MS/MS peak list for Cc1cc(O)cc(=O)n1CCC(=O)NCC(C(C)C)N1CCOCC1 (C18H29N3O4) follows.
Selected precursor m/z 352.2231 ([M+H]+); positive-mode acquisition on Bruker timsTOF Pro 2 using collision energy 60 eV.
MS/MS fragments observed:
- major (over 30%): 126.0558
- moderate (5 to 30%): 72.0459 84.0457 86.0975 88.0768 100.0767 108.0457
- minor (up to 5%): 140.1084
Ion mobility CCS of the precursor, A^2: 180.7
